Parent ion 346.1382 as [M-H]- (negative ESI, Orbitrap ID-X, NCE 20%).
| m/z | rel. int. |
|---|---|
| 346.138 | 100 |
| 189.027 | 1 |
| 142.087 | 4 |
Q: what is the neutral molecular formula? C15H20F3N3O3. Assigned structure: CC1COCC(CO)(CNC(=O)c2ccnc(C(F)(F)F)c2)N1C.
